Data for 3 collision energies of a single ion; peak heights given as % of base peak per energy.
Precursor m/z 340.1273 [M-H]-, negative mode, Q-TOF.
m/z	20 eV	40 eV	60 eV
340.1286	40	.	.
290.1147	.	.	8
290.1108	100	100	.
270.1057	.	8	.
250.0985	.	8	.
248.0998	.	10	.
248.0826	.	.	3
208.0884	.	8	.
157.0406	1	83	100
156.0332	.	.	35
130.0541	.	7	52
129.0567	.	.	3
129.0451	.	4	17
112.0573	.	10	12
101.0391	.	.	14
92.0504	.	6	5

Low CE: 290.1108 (C15H14F2N3O-) most intense. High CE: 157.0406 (C9H5N2O-) most intense.
FORMULA: C16H18F3N3O2
SMILES: O=C(Cc1ccc2[nH]ncc2c1)N1CCC(CO)(C(F)(F)F)CC1
